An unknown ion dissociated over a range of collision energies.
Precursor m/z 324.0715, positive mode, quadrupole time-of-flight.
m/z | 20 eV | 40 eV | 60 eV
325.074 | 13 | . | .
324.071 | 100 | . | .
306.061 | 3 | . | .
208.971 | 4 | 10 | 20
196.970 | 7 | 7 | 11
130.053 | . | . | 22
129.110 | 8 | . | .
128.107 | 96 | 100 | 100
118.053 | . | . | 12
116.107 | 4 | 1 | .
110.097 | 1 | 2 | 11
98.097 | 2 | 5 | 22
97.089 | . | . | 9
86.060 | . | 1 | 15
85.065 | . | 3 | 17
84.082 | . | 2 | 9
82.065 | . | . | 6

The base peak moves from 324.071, C14H19BrN3O+, at the lowest energy to 128.107, C7H14NO+, at the highest.
What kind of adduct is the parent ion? [M+H]+. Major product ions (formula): 208.971 C8H6BrN2+; 196.970 C7H6BrN2+; 130.053 C8H6N2+; 128.107 C7H14NO+; 118.053 C7H6N2+; 110.097 C7H12N+; 98.097 C6H12N+; 86.060 C4H8NO+. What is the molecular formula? C14H18BrN3O. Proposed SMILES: C1C(O)C(C)CCN1Cc1nc2cc(Br)ccc2[nH]1.
